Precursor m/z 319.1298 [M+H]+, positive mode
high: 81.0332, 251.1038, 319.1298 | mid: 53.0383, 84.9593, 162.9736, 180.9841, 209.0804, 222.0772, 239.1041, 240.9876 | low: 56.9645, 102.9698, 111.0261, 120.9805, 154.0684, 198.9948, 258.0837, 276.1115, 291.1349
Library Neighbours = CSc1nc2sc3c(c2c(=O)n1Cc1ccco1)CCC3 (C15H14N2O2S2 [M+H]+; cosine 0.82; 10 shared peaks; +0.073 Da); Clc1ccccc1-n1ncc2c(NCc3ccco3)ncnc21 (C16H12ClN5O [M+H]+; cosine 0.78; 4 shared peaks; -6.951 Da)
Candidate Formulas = C9H18N8O3S (+0.8 ppm), C17H14N6O (-1.2 ppm), C14H23FN2OS2 (-3.3 ppm), C14H20F2N2O2S (+3.7 ppm), C14H15FN6O2 (-4.8 ppm); 28 CHNOPSFCl formulas within 5 ppm
Formula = C17H14N6O
Precursor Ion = C17H15N6O+
Fragments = 291.1349 C16H15N6+; 251.1038 C13H11N6+; 239.1041 C12H11N6+; 222.0772 C12H8N5+; 81.0332 C5H5O+; 53.0383 C4H5+
Neutral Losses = CO (carbon monoxide) to 291.1349
Rdbe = 14
Smiles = c1ccc(Nc2nc(NCc3ccco3)nc3nccnc23)cc1
Instrument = Orbitrap ID-X
Collision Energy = NCE 20/30/60 merged
